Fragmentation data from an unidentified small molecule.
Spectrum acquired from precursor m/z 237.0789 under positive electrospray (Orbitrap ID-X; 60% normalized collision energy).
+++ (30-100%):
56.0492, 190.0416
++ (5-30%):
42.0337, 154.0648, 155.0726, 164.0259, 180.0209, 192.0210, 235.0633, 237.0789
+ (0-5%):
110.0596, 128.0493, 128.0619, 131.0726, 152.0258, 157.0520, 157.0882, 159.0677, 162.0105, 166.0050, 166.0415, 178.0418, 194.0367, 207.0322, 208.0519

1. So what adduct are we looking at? [M+H]+
2. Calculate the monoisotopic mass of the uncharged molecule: 236.0716
3. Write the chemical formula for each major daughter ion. 190.0416 C11H9ClN+; 155.0726 C11H9N+; 56.0492 C3H6N+
4. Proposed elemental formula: C12H13ClN2O
5. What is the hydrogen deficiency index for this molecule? 7
6. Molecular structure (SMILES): O=C1Nc2cc(Cl)ccc2C12CCNCC2
